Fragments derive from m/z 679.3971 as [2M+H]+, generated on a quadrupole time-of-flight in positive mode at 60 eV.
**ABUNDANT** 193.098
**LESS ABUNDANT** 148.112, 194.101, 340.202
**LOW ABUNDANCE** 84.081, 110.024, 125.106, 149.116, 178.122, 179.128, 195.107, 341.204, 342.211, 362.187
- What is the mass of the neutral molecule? 339.1947
- Formula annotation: C20H25N3O2
- Structure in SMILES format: Cc1nc(C(C)(C)C)[nH]c(=O)c1C(=O)N1CCc2ccccc2CC1
- Give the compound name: 2-tert-butyl-6-methyl-5-(2,3,4,5-tetrahydro-1H-3-benzazepine-3-carbonyl)-3,4-dihydropyrimidin-4-one
